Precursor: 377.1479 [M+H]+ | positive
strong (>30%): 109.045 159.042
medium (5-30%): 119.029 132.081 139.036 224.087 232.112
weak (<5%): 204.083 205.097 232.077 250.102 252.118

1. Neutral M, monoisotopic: 376.1399
2. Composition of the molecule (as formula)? C20H19F3N2O2
3. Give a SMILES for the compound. CN(Cc1ccccc1C(F)(F)F)C(=O)C(=O)Nc1ccc2c(c1)CCC2
4. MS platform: Bruker timsTOF Pro 2
5. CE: 60 eV
6. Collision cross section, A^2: 183.4
